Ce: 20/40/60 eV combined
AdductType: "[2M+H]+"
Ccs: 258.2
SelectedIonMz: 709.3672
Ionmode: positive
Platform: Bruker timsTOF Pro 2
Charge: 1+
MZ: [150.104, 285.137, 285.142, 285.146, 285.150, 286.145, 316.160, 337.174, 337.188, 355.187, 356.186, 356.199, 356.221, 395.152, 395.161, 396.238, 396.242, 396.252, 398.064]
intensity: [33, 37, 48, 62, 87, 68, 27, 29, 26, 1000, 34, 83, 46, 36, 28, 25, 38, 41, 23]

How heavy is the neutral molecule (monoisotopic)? 354.1804
Formula: C18H22N6O2
What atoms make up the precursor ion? C36H45N12O4+
Can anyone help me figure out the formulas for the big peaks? 355.187 C18H23N6O2+; 285.146 C14H17N6O+; 150.104 C8H12N3+
Can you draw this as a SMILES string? CC(C)C(=O)Nc1cc(C(=O)N2CCN(c3cnccn3)CC2)ccn1
